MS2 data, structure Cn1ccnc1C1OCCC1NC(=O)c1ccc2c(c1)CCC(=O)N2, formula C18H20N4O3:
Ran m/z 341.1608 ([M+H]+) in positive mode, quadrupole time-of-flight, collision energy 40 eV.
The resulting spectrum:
above 30% of base peak at m/z 174.056 [C10H8NO2+].
5-30% at m/z 146.061 [C9H8NO+],150.103 [C8H12N3+],151.087 [C8H11N2O+].
below 5% at m/z 118.066 [C8H8N+],123.092 [C7H11N2+],168.114 [C8H14N3O+].
Collision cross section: 187.1
